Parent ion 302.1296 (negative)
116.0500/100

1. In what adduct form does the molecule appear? [M-H]-
2. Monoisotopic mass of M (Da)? 303.1372
3. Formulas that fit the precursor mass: C19H17N3O (-0.9 ppm), C11H21N5O3S (+1.2 ppm), C12H14FN9 (+4.1 ppm), C16H18FN3O2 (-4.7 ppm); 14 CHNOPSFCl formulas within 5 ppm
4. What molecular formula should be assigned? C19H17N3O
5. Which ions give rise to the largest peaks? 116.0500 C8H6N-
6. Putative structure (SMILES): O=C(NN=C1CCCc2ccccc21)c1c[nH]c2ccccc12
7. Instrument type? Orbitrap ID-X
8. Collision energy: 30% (normalized)
